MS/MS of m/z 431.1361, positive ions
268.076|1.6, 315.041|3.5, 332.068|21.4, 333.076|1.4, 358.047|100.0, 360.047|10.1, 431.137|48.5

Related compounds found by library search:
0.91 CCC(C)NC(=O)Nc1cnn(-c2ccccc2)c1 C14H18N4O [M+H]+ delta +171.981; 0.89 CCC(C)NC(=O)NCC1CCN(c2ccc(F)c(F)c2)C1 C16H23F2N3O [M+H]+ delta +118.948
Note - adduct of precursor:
[M+Na]+
Neutral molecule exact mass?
408.1467
Neutral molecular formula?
C18H24N4O5S
Output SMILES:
COc1cc(OC)cc(-c2nnc(SC(C)C(=O)NC(=O)NC(C)(C)C)o2)c1
Instrument:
Bruker timsTOF Pro 2
CE:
20 eV
Collision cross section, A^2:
212.6
